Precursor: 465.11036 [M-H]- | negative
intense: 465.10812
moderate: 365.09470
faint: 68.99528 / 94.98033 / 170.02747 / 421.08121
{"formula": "C22H21F3N2O4S", "smiles": "Cc1c(C(=O)Nc2ccc(S(C)(=O)=O)cc2)cn(CCO)c1-c1ccccc1C(F)(F)F", "name": "Esaxerenone", "instrument": "Orbitrap ID-X", "collision_energy": "NCE 20"}
